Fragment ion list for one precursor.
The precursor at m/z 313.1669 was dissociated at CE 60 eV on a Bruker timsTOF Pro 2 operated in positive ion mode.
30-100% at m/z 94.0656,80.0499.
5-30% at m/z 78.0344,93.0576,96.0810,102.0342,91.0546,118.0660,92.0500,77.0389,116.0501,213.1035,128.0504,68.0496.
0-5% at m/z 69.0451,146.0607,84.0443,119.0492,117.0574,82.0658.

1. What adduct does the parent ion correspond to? [M+H]+
2. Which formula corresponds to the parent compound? C17H20N4O2
3. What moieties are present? methoxy, tertiary amine, nitrile, benzene ring, pyrrolidine, imidazole
4. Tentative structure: COC1CC(c2ncc[nH]2)N(CCOc2ccc(C#N)cc2)C1
5. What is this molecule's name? 4-{2-[(4R)-2-(1H-imidazol-2-yl)-4-methoxypyrrolidin-1-yl]ethoxy}benzonitrile
